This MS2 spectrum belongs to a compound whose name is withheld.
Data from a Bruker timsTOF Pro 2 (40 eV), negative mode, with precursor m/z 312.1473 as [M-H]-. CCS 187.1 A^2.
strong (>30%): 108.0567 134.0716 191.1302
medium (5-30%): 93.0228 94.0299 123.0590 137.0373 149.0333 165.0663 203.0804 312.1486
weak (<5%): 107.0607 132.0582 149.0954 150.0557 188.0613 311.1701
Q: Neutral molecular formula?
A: C16H19N5O2
Q: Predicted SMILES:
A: Cc1ccc(NC2CCN(C(=O)c3ccc(O)nc3)CC2)nn1
Q: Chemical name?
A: 5-{4-[(6-methylpyridazin-3-yl)amino]piperidine-1-carbonyl}pyridin-2-ol
